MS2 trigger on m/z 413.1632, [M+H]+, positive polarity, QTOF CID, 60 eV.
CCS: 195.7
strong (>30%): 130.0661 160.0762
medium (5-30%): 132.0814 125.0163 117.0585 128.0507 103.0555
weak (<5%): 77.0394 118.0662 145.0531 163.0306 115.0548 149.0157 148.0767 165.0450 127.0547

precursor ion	C23H26ClN2O3+
fragments	160.0762 C10H10NO+, 132.0814 C9H10N+, 130.0661 C9H8N+, 128.0507 C9H6N+, 125.0163 C7H6Cl+, 117.0585 C8H7N+, 103.0555 C8H7+
diagnostic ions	130.0661 = indolylmethyl (quinolinium), 125.0163 = chlorobenzyl, 77.0394 = phenyl
formula	C23H25ClN2O3
groups	amide; methoxy; benzene ring; indole; aryl chloride
smiles	c1(Cl)ccc(C2(CNC(=O)Cc3c[nH]c4cccc(OC)c34)CCOCC2)cc1
